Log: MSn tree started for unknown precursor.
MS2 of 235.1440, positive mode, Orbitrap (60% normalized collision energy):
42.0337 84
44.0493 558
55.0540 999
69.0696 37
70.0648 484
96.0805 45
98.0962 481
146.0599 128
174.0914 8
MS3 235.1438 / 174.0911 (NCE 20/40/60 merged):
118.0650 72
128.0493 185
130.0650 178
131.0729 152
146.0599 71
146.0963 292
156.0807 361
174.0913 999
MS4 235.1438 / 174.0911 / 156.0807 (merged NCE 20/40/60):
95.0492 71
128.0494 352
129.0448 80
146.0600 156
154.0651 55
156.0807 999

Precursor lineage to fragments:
C13H19N2O2+, minus C2H7NO gives C11H12NO+, minus H2O gives C11H10N+
Adduct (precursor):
[M+H]+
So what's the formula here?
C13H18N2O2
Annotation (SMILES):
CN1CCC(Nc2ccccc2C(=O)O)CC1
